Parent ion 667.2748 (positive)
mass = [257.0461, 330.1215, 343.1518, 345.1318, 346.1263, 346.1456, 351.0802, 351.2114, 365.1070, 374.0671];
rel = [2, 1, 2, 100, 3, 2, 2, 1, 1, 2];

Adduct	[2M+Na]+
Formula	C18H18N4O2
Groups	amide; benzene ring; pyrrolidine; pyrazole
Smiles	c1c(-c2ccccc2)noc1C(=O)N1CCC(n2cc(C)cn2)C1
Name	5-[3-(4-methyl-1H-pyrazol-1-yl)pyrrolidine-1-carbonyl]-3-phenyl-1,2-oxazole
Instrument	Bruker timsTOF Pro 2
Collision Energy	60 eV
Ccs	257.0
